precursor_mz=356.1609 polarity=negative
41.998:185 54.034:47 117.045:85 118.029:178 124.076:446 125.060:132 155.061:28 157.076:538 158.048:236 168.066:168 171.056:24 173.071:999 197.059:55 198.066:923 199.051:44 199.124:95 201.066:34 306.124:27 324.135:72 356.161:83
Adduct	[M-H]-
Formula	C19H23N3O4
Fragments	198.066 C11H8N3O-; 173.071 C10H9N2O-; 157.076 C10H9N2-
Groups	carboxylic acid; amide; methoxy; benzene ring; pyrazole
Smiles	COc1ccccc1-c1nn(C)cc1C(=O)NC1CCC(C(=O)O)CC1
Instrument	Orbitrap ID-X
Collision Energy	NCE 45%
